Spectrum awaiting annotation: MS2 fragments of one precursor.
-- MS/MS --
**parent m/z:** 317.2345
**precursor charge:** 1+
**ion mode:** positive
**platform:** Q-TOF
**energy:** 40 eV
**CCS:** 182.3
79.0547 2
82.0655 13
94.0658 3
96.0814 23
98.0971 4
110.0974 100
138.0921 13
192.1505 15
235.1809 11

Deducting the [M+H]+ adduct from the precursor gives 317.2345 - 1.0073 = 316.2272 Da.
A 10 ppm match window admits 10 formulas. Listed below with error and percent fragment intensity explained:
C15H29FN4O2 -0.7 ppm, 94%
C16H33N2O2P -2.3 ppm, 94%
C18H28N4O +2.9 ppm, 100%
Formula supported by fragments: C18H28N4O, +2.9 ppm, RDBE 7.
What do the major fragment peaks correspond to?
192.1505 C11H18N3+, loss of C7H11NO
138.0921 C8H12NO+, loss of C10H17N3
110.0974 C7H12N+, loss of C11H17N3O
96.0814 C6H10N+, loss of C12H19N3O
82.0655 C5H8N+, loss of C13H21N3O
Substructures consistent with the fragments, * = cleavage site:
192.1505 *CN1CCCCC1Cn1cc(C)cn1
138.0921 *Cc1ncc(C(C)(C)C)o1
110.0974 *CC1CCCCN1C*
82.0655 *C1CCCCN1*
The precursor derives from 1-[(5-tert-butyl-1,3-oxazol-2-yl)methyl]-2-[(4-methyl-1H-pyrazol-1-yl)methyl]piperidine (C18H28N4O), SMILES Cc1cnn(CC2CCCCN2Cc2ncc(C(C)(C)C)o2)c1.
